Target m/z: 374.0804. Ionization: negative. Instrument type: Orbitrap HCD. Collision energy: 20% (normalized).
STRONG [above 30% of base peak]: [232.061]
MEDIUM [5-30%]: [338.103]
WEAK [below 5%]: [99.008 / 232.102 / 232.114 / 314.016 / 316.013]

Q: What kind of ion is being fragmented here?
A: [M+Cl]-
Q: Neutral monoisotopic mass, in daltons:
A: 339.1107
Q: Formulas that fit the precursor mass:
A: C10H19F2N7S2 (-0.4 ppm), C19H17NO5 (+1.0 ppm), C8H20ClF2N5O5 (-3.3 ppm); 33 CHNOPSFCl formulas within 5 ppm
Q: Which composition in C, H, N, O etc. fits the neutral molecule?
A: C19H17NO5
Q: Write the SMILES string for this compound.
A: COC(=O)c1ccc(NC(=O)C2CC(=O)OC2c2ccccc2)cc1
